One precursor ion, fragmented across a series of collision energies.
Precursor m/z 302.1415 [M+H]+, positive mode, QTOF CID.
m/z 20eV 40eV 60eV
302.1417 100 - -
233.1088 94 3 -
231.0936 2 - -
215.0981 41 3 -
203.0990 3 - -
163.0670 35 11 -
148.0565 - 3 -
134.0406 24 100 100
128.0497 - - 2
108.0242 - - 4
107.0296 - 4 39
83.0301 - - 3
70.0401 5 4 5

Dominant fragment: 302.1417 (C15H17FN5O+) at low energy, 134.0406 (C8H5FN+) at high energy.
fragments	233.1088 C13H14FN2O+, 215.0981 C13H12FN2+, 163.0670 C9H8FN2+, 134.0406 C8H5FN+, 107.0296 C7H4F+
formula	C15H16FN5O
name	4-fluoro-3-({3-hydroxy-3-[(1H-1,2,3-triazol-1-yl)methyl]pyrrolidin-1-yl}methyl)benzonitrile
smiles	N#Cc1ccc(F)c(CN2CCC(O)(Cn3ccnn3)C2)c1
